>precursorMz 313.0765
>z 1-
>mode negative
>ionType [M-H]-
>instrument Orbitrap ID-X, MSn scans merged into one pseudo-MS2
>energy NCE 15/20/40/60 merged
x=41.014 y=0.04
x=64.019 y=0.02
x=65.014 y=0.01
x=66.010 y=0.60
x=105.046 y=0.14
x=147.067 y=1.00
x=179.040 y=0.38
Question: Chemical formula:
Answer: C15H14N4O2S
Question: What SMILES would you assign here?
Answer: c1ccc(C(=O)O)c(CSc2nc3nc(C)cc(C)n3n2)c1
